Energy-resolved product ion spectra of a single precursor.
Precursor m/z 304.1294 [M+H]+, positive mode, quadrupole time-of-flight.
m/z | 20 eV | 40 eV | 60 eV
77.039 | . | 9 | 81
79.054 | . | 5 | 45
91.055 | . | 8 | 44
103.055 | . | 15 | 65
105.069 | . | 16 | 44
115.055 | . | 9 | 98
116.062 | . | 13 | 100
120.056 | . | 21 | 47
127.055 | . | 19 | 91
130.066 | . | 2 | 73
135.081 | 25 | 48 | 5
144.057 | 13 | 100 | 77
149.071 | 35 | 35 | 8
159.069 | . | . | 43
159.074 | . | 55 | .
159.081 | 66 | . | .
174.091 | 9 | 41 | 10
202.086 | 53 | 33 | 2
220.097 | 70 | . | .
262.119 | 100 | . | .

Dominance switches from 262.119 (C13H16N3O3+) to 116.062 (C9H8+) across the collision energy range.
Q: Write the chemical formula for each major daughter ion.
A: 262.119 C13H16N3O3+; 220.097 C12H14NO3+; 202.086 C12H12NO2+; 174.091 C11H12NO+; 159.081 C11H11O+; 159.069 C10H9NO+; 135.081 C9H11O+; 130.066 C9H8N+
Q: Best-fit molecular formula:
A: C15H17N3O4
Q: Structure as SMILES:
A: COc1cccc(C2CC(O)CN2C(=O)c2noc(C)n2)c1
Q: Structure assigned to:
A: 5-(3-methoxyphenyl)-1-(5-methyl-1,2,4-oxadiazole-3-carbonyl)pyrrolidin-3-ol
